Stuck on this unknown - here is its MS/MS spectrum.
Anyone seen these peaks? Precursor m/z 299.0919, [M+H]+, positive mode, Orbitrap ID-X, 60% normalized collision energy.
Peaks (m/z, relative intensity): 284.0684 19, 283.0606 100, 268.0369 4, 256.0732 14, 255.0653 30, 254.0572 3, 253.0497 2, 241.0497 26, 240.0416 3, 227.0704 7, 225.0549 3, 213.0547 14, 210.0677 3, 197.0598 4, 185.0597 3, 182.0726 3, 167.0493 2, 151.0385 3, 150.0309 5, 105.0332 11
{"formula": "C17H14O5", "smiles": "c12c(O)cc(OC)cc1oc(-c1ccccc1)c(OC)c2=O", "name": "5-Hydroxy-3,7-dimethoxyflavone"}
